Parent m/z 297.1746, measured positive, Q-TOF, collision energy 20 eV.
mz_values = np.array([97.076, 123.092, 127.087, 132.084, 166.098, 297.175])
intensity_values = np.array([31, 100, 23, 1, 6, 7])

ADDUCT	[M+H]+
NEUTRAL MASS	296.1671
FORMULA	C14H24N4OS
RDBE	5
SMILES	CSC1CCC(NC(=O)NC(C)c2cn(C)nc2C)C1
